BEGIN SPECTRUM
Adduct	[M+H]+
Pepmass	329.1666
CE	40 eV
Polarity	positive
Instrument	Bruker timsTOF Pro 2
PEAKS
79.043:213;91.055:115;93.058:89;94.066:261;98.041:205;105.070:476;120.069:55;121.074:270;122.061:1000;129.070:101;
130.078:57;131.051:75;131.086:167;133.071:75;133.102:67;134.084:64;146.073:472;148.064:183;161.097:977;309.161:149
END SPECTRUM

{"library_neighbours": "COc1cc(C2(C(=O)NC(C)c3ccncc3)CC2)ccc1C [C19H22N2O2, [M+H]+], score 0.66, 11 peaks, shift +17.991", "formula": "C19H21FN2O2", "fragments": "309.161 C19H21N2O2+, 148.064 C8H8N2O+, 146.073 C10H10O+, 129.070 C10H9+, 98.041 C5H5FN+", "neutral_losses": "FH (hydrogen fluoride) to 309.161", "smiles": "COc1cc(C2(C(=O)NC(C)c3ccncc3F)CC2)ccc1C"}
